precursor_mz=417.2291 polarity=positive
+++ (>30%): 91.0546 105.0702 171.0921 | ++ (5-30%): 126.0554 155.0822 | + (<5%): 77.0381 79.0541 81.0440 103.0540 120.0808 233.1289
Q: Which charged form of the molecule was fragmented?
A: [M+H]+
Q: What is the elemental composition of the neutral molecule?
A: C25H28N4O2
Q: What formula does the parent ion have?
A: C25H29N4O2+
Q: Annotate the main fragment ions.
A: 171.0921 C11H11N2+, 105.0702 C8H9+, 91.0546 C7H7+
Q: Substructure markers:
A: 91.0546 = benzyl/tropylium
Q: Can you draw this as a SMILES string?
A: CC(c1ccccc1)N1CC(C(=O)N(C)Cc2cnn(Cc3ccccc3)c2)CC1=O
Q: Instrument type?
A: Bruker timsTOF Pro 2
Q: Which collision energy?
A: 40 eV
Q: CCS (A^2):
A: 190.5
